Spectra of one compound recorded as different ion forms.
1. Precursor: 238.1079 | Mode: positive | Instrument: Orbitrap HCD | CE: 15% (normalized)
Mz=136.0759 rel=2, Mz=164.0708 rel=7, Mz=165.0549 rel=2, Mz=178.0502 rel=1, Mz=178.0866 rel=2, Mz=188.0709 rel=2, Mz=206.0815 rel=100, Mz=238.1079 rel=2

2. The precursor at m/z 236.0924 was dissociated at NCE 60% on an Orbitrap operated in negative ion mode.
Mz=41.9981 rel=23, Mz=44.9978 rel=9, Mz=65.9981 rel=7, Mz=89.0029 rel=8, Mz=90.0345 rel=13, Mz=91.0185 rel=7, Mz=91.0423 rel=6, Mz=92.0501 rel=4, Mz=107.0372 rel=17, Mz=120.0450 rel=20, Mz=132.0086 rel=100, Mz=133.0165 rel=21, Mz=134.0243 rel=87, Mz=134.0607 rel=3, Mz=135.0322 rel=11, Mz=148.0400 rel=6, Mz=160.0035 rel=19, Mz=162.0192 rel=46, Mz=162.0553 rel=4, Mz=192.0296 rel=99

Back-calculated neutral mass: 237.1006 from 238.1079 as [M+H]+; 237.0997 from 236.0924 as [M-H]-.
Top-ranked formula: C12H15NO4. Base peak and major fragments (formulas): from the [M-H]- precursor, 192.0296 C9H6NO4-, 162.0192 C8H4NO3-, 134.0243 C7H4NO2-, 120.0450 C7H6NO-, 41.9981 CNO-. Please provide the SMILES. CCOc1cc(NC(C)=O)ccc1C(=O)OC. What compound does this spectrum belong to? Ethopabate.
